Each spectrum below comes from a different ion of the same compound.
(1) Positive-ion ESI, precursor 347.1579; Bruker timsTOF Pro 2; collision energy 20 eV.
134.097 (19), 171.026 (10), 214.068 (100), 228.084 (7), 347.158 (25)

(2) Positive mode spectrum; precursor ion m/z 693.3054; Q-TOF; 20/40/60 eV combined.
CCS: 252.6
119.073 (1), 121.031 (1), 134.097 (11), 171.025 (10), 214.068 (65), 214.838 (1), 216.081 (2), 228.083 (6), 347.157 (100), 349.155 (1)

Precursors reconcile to 346.1506 from 347.1579 as [M+H]+; 346.1491 from 693.3054 as [2M+H]+.
Formula: C19H20F2N2O2
Fragments: from the [M+H]+ precursor, 228.084 C11H12F2NO2+, 214.068 C10H10F2NO2+, 171.026 C8H5F2O2+
Smiles: CN1CCN(C(=O)c2ccc(OC(F)F)cc2)C(c2ccccc2)C1
Name: 1-[4-(difluoromethoxy)benzoyl]-4-methyl-2-phenylpiperazine
